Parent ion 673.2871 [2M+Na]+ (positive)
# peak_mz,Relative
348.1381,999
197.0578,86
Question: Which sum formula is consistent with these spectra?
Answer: C17H21F2NO3
Question: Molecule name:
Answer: 2-[4,4-difluoro-3-(hydroxymethyl)piperidine-1-carbonyl]-5,6,7,8-tetrahydronaphthalen-1-ol
Question: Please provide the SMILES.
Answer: OCC1CN(C(=O)c2ccc3c(c2O)CCCC3)CCC1(F)F
Question: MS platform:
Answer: Bruker timsTOF Pro 2
Question: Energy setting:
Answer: 20/40/60 eV combined
Question: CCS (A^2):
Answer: 241.7
